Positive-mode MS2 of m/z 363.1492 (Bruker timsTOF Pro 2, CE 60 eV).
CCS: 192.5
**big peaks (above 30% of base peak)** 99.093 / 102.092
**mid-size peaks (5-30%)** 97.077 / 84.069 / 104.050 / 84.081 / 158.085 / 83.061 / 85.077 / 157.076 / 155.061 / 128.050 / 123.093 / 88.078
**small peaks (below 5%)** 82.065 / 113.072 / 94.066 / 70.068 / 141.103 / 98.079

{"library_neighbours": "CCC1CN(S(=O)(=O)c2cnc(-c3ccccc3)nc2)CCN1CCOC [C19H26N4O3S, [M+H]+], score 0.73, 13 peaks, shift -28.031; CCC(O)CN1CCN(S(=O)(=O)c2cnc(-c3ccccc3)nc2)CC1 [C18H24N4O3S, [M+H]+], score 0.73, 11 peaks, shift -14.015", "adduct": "[M+H]+", "neutral_mass": "362.1413", "formula": "C17H22N4O3S", "groups": "alcohol; tertiary amine; sulfonamide; benzene ring; piperazine; pyrimidine", "smiles": "O=S(=O)(c1cnc(-c2ccccc2)nc1)N1CCN(CCCO)CC1"}
